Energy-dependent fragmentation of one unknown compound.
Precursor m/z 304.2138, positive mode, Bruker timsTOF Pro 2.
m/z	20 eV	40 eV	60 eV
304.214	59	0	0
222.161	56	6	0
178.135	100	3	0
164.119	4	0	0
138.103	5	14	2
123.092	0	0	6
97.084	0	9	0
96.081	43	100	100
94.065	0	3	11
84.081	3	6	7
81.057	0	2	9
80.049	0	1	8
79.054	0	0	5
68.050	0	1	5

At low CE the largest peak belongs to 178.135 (C10H16N3+); by high CE, 96.081 (C6H10N+) is largest.
Question: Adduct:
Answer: [M+H]+
Question: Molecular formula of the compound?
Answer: C16H25N5O
Question: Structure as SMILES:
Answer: Cc1cnn(CC2CCCN2Cc2noc(C(C)(C)C)n2)c1
Question: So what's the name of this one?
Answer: 5-tert-butyl-3-({2-[(4-methyl-1H-pyrazol-1-yl)methyl]pyrrolidin-1-yl}methyl)-1,2,4-oxadiazole
